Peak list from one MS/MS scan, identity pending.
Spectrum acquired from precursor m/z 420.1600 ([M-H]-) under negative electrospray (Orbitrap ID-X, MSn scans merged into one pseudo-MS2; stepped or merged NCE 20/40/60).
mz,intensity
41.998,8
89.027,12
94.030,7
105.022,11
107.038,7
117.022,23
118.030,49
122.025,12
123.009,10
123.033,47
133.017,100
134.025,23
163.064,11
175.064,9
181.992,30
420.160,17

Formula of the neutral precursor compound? C20H27N3O5S. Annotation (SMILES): O=S(=O)(c1ccc2c(c1)NC(=O)C(CC)O2)N1CCC(C(=O)N2CCCC2)CC1. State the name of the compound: 2-ETHYL-6-{[4-(PYRROLIDINE-1-CARBONYL)PIPERIDIN-1-YL]SULFONYL}-3,4-DIHYDRO-2H-1,4-BENZOXAZIN-3-ONE.
